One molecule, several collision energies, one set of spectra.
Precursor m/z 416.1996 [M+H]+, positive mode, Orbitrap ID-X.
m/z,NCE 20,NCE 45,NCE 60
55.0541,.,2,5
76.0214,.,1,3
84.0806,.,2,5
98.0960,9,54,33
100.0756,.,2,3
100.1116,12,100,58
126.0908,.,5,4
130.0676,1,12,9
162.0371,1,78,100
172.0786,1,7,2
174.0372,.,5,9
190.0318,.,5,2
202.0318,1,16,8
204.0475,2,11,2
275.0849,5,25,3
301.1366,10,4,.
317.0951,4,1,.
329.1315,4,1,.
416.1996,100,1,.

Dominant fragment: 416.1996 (C22H30N3O3S+) at low energy, 162.0371 (C9H8NS+) at high energy.
Formula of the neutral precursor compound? C22H29N3O3S. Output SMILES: O=C(CSc1cn(CC(=O)N2CCOCC2)c2ccccc12)N1CCCCCC1.
